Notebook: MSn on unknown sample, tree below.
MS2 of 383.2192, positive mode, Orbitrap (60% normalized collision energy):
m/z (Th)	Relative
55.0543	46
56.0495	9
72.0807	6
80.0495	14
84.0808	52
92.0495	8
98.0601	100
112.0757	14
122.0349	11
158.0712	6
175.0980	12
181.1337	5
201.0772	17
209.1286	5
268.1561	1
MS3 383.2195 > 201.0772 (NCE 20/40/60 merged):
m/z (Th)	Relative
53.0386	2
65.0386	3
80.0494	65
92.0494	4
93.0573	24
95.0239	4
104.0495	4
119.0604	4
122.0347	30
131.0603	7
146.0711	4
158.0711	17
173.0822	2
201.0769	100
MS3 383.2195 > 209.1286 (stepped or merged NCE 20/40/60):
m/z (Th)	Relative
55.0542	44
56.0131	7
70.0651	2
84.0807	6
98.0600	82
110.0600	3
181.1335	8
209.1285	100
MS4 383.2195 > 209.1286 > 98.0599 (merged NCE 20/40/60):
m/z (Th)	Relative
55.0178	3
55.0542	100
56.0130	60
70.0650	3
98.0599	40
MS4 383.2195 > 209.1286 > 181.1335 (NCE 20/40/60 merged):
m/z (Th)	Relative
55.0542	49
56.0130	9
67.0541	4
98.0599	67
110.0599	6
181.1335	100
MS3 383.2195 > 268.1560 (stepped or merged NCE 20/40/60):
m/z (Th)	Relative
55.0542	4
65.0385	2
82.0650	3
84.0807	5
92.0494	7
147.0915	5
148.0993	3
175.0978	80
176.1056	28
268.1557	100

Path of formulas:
C20H27N6O2+ -(C10H18N2O)-> C10H9N4O+
C20H27N6O2+ -(C9H10N4)-> C11H17N2O2+ -(C6H9NO)-> C5H8NO+
C20H27N6O2+ -(C9H10N4)-> C11H17N2O2+ -(CO)-> C10H17N2O+
C20H27N6O2+ -(C5H9NO2)-> C15H18N5+
Adduct: [M+H]+
Formula: C20H26N6O2
Smiles: O=C(Nc1cnn(Cc2ccncc2)c1)C1CCCN(C(=O)N2CCCC2)C1
